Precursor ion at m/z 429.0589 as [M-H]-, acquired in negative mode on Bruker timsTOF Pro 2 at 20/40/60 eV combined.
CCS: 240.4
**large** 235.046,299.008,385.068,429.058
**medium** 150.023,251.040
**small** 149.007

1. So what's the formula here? C20H18N2O5S2
2. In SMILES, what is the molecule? C(=O)(O)c1cccc(-c2nc(-c3ccc(S(=O)(=O)N4CCOCC4)cc3)cs2)c1
